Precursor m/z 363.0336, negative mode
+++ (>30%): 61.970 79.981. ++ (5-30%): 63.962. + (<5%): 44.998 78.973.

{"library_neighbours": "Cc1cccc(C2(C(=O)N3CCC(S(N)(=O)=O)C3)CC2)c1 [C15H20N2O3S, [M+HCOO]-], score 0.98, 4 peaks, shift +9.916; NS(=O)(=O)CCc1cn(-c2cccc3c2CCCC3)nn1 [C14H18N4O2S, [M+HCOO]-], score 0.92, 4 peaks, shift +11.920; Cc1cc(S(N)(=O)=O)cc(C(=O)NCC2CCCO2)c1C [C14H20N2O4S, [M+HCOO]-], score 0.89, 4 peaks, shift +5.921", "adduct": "[M+HCOO]-", "neutral_mass": "318.0354", "formula": "C11H12ClFN4O2S", "smiles": "NS(=O)(=O)CCc1cn(Cc2ccc(F)c(Cl)c2)nn1", "instrument": "Orbitrap ID-X", "collision_energy": "NCE 60%"}
